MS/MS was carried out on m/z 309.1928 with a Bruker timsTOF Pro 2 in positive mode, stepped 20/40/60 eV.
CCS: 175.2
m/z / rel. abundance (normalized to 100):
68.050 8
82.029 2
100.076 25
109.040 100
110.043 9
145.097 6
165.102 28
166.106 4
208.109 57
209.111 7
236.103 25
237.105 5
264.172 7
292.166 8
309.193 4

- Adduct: [M+H]+
- Mass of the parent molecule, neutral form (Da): 308.1848
- Elemental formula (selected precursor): C15H25N4O3+
- Key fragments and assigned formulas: 208.109 C10H14N3O2+, 165.102 C9H13N2O+, 109.040 C5H5N2O+
- Assign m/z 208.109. C10H14N3O2+
- Which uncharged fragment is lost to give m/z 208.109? C5H11NO
- Molecular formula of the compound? C15H24N4O3
- What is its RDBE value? 6
- List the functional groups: amide, methoxy, pyrrolidine, pyrazole
- What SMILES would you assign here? COC1CC(C(N)=O)N(C(=O)c2cn(C(C)(C)C)nc2C)C1
- Identity: (2S,4S)-1-(1-tert-butyl-3-methyl-1H-pyrazole-4-carbonyl)-4-methoxypyrrolidine-2-carboxamide
